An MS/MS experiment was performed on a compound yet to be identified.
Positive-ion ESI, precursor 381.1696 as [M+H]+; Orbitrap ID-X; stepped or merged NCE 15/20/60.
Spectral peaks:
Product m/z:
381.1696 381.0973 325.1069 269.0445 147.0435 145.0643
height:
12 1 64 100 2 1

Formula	C23H24O5
Name	8-Desoxygartanin
Smiles	CC(C)=CCc1c(O)c(CC=C(C)C)c2oc3c(O)cccc3c(=O)c2c1O
Reported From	Garcinia mangostana, Garcinia nigrolineata and others
